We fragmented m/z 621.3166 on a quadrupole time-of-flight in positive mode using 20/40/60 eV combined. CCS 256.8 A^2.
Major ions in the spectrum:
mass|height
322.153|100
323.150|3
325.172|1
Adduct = [2M+Na]+
Formula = C17H21N3O2
Fragments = 322.153 C17H21N3NaO2+
